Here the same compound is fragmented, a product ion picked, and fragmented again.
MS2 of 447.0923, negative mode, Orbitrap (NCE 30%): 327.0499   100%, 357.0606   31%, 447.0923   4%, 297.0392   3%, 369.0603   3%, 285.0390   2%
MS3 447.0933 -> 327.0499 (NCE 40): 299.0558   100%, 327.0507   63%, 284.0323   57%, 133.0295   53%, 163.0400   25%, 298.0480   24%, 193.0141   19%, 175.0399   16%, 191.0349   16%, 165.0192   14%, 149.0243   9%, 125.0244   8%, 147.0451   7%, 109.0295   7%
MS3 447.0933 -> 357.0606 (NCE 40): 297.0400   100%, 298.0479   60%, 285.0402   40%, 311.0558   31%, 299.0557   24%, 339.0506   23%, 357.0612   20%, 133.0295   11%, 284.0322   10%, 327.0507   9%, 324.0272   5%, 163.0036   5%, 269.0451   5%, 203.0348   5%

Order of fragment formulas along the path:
C21H19O11- -(C4H8O4)-> C17H11O7-
C21H19O11- -(C3H6O3)-> C18H13O8-
Adduct: [M-H]-
Elemental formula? C21H20O11
Into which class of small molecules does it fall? Phenylpropanoids and polyketides > Flavonoids > Flavonoid glycosides
Name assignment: Orientin
What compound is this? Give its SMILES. O=c1cc(-c2ccc(O)c(O)c2)oc2c(C3OC(CO)C(O)C(O)C3O)c(O)cc(O)c12
Literature-reported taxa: Passiflora incarnata, Vitex polygama, Trollius chinensis, Retama sphaerocarpa and 89 more
